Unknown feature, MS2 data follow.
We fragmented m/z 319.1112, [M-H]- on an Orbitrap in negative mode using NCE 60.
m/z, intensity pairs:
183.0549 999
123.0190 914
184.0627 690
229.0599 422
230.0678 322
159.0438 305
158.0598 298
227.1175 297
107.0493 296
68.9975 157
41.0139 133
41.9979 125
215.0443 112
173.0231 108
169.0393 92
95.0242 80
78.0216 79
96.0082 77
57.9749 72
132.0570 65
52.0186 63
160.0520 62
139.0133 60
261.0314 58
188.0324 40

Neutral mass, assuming [M-H]-: 319.1112 + 1.0073 = 320.1185 Da.
Of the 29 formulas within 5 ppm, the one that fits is C16H20N2O3S (-3.1 ppm, RDBE 8).
Major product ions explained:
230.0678 C12H10N2O3-, loss of C4H9S
229.0599 C12H9N2O3-, loss of C4H10S
227.1175 C14H15N2O-, loss of C2H4O2S
184.0627 C11H8N2O-, loss of C5H11O2S
183.0549 C11H7N2O-, loss of C5H12O2S
123.0190 C5H3N2O2-, loss of C11H16OS
107.0493 C7H7O-, loss of C9H12N2O2S
95.0242 C4H3N2O-, loss of C12H16O2S
41.9979 CNO-, loss of C15H19NO2S; cyanate
The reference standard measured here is 5-(3-methyl-4-propoxybenzyl)-2-(methylsulfanyl)-4,6-pyrimidinediol, C16H20N2O3S, CCCOc1ccc(Cc2c(O)nc(SC)[nH]c2=O)cc1C.
